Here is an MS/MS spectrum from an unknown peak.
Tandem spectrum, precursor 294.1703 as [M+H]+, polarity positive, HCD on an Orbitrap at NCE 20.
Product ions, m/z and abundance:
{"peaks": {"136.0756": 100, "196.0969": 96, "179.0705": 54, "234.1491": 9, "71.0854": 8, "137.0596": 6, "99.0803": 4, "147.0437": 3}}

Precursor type [M+H]+; M(neutral) = 294.1703 - 1.0073 = 293.1630 Da.
Note: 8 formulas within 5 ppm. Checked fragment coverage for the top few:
C16H23NO4 +1.1 ppm, 100%
C9H23N7O2S -1.3 ppm, 61%
C11H24ClN5O2 +4.0 ppm, 61%
Highest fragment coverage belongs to C16H23NO4, which deviates by +1.1 ppm and has RDBE 6.
Assigned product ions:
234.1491 C14H20NO2+, loss of C2H4O2
196.0969 C10H14NO3+, loss of C6H10O
179.0705 C10H11O3+, loss of C6H13NO
137.0596 C8H9O2+, loss of C8H15NO2
136.0756 C8H10NO+, loss of C8H14O3; tyrosine immonium
99.0803 C6H11O+, loss of C10H13NO3
71.0854 C5H11+, loss of C11H13NO4
Fragment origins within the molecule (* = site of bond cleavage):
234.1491 *C(Cc1ccc(O)cc1)NC(=O)CCCCC
196.0969 *NC(Cc1ccc(O)cc1)C(=O)OC
179.0705 *C(Cc1ccc(O)cc1)C(=O)OC
136.0756 *NC(*)Cc1ccc(O)cc1
The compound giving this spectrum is Defensamide, C16H23NO4, SMILES CCCCCC(=O)NC(Cc1ccc(O)cc1)C(=O)OC.
